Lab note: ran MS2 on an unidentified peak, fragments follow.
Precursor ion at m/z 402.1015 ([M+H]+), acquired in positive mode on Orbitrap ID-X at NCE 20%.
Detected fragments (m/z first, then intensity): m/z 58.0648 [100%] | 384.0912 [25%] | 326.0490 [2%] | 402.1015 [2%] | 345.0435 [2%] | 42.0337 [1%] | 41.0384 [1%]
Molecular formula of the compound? C20H17ClFN3O3
What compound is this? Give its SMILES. CC(CO)NC(=O)c1cc(-c2ccc(Cl)cc2)nn(-c2cccc(F)c2)c1=O
